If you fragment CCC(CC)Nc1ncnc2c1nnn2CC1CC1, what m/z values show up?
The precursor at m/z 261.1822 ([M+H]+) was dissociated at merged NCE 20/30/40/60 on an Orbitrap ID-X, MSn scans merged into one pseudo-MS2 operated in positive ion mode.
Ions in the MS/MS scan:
(41.0385;0.03) (C3H5+)
(43.0541;0.04) (C3H7+)
(53.0385;0.03) (C4H5+)
(55.0290;0.17)
(55.0541;0.24) (C4H7+)
(65.0134;0.02)
(67.0290;0.03)
(82.0398;0.16)
(92.0242;0.03)
(109.0508;0.30)
(137.0570;0.61) (C4H5N6+)
(176.1184;0.04)
(191.1041;1.00) (C8H11N6+)
(207.1355;0.17) (C9H15N6+)
(219.1606;0.03)
(261.1823;0.89) (C13H21N6+)
